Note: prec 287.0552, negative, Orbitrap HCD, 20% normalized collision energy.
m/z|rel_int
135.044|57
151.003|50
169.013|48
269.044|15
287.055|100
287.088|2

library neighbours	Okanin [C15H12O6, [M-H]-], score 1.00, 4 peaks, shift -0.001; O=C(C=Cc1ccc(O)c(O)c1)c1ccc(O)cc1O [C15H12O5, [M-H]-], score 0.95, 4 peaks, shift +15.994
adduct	[M-H]-
candidate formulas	C9H13N4O5P (+0.4 ppm), C10H19Cl2FN2S (-1.8 ppm), C15H12O6 (-3.2 ppm); 25 CHNOPSFCl formulas within 5 ppm
formula	C15H12O6
neutral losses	H2O (water) to 269.044
class	Phenylpropanoids and polyketides / Flavonoids
np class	Shikimates and Phenylpropanoids > Flavonoids > Flavanones
name	Isookanin
smiles	O=C1CC(c2ccc(O)c(O)c2)Oc2c1ccc(O)c2O
